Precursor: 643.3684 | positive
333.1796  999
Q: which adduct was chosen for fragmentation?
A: [2M+Na]+
Q: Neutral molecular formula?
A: C16H26N2O4
Q: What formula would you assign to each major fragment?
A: 333.1796 C16H26N2NaO4+
Q: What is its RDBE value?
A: 5
Q: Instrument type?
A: Bruker timsTOF Pro 2
Q: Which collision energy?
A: 40 eV
Q: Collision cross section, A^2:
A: 239.5
